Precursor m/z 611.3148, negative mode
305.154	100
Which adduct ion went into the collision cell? [2M-H]-. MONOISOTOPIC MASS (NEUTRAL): 306.1613. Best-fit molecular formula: C13H26N2O4S. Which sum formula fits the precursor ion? C26H51N4O8S2-. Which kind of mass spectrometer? Bruker timsTOF Pro 2. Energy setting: 20 eV. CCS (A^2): 238.1.
